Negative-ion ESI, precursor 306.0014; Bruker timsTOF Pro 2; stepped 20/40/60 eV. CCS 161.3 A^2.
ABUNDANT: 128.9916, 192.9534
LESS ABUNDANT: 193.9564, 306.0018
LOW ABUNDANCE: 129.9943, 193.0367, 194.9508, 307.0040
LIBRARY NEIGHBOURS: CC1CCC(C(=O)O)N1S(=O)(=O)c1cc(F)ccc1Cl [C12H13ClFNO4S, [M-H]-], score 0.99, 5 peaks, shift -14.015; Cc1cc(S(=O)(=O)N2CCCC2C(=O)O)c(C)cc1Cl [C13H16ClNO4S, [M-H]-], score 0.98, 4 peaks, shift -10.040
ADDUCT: [M-H]-
NEUTRAL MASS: 307.0081
FORMULA: C11H11ClFNO4S
PRECURSOR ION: C11H10ClFNO4S-
GROUPS: carboxylic acid, sulfonamide, benzene ring, pyrrolidine, aryl fluoride, aryl chloride
SMILES: O=C(O)C1CCCN1S(=O)(=O)c1ccc(F)c(Cl)c1
